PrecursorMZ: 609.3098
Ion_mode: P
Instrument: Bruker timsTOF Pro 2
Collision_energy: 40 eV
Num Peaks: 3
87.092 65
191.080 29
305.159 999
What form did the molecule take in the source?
[2M+H]+
Proposed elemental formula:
C13H19F3N4O
Top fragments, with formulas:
87.092 C4H11N2+
In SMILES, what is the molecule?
Cc1nn(CC(F)(F)F)c(C)c1CC(=O)N1CCNCC1
